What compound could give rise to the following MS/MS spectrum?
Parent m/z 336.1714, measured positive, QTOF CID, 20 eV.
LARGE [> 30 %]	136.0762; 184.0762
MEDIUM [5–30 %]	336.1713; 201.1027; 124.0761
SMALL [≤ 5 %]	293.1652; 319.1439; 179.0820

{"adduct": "[M+H]+", "formula": "C20H21N3O2", "groups": "amide, benzene ring, pyridine, indole", "smiles": "C=CCn1cc(C(=O)NCc2c(C)cc(C)[nH]c2=O)c2ccccc21"}
